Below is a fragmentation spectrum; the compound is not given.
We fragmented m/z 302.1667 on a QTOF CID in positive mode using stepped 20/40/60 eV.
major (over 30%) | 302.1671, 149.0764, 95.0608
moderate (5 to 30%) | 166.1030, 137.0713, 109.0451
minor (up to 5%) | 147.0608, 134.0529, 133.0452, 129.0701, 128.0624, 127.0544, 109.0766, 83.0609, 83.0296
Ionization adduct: [M+H]+. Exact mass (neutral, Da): 301.1590. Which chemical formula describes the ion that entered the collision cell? C17H21FN3O+. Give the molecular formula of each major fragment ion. 166.1030 C10H13FN+, 149.0764 C10H10F+, 95.0608 C5H7N2+. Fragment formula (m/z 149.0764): C10H10F+. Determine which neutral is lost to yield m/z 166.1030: C7H8N2O. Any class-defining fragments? 109.0451 = fluorobenzyl. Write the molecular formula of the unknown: C17H20FN3O. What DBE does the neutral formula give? 9. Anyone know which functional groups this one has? amide, benzene ring, pyrrolidine, pyrazole, aryl fluoride. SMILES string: Cn1cc(CCC(=O)N2CCCC2c2cccc(F)c2)cn1. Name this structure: 1-[2-(3-fluorophenyl)pyrrolidin-1-yl]-3-(1-methyl-1H-pyrazol-4-yl)propan-1-one.
